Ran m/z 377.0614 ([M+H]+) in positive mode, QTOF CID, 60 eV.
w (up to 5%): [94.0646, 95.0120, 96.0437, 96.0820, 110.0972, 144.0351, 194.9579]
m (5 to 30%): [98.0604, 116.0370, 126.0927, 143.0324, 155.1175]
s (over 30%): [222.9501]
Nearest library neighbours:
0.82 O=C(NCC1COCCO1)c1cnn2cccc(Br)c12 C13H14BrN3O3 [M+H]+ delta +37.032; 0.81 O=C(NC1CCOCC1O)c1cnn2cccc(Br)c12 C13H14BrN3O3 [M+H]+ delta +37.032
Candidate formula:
C16H17BrN4O2
Determine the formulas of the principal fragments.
222.9501 C8H4BrN2O+; 155.1175 C8H15N2O+; 126.0927 C7H12NO+; 116.0370 C7H4N2+; 98.0604 C5H8NO+; 96.0820 C6H10N+; 96.0437 C5H6NO+
Compute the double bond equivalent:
10
Propose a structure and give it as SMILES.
O=C1CC2(CCN(C(=O)c3c[nH]c4ncc(Br)cc34)CC2)CN1
